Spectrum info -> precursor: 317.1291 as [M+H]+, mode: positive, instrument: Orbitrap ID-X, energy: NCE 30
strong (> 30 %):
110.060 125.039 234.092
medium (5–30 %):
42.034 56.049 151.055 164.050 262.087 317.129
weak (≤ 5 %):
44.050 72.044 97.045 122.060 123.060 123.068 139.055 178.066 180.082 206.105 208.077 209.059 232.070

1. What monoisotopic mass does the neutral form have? 316.1223
2. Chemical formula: C17H17FN2O3
3. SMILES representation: Cc1cc(OC2CN(C(=O)COc3ccc(F)cc3)C2)ccn1
